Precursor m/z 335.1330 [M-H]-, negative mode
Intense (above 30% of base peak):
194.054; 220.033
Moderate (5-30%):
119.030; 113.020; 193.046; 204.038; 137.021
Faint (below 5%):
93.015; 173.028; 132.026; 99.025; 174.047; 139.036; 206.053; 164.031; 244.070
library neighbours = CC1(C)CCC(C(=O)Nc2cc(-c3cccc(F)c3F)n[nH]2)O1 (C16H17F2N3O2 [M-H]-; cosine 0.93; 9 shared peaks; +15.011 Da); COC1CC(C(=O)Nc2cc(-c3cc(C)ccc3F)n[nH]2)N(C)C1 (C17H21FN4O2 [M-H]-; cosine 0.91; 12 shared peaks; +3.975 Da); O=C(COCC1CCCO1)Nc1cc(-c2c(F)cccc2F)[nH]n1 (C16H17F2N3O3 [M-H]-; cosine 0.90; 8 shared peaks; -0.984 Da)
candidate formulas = C16H18F2N4O2 (+1.5 ppm), C13H25ClN4O2S (+4.8 ppm), C17H27Cl2FO (-6.0 ppm); 56 CHNOPSFCl formulas within 10 ppm
formula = C16H18F2N4O2
smiles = COC1CC(C(=O)Nc2cc(-c3cccc(F)c3F)n[nH]2)N(C)C1
instrument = Bruker timsTOF Pro 2
collision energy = 60 eV
ccs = 181.7
